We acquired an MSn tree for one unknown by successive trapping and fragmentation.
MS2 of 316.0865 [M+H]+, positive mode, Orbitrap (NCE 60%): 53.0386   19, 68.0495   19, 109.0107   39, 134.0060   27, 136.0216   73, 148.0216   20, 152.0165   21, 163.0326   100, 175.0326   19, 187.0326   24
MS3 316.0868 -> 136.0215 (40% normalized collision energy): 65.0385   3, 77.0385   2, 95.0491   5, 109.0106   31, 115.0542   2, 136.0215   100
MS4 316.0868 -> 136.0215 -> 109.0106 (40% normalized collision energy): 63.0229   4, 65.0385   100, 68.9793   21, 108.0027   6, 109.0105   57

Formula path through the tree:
C14H14N5O2S+ -(C7H8N4O2)-> C7H6NS+ -(CHN)-> C6H5S+
Formula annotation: C14H13N5O2S
2D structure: O=C(O)c1cn(C2CCN(c3nc4ccccc4s3)C2)nn1
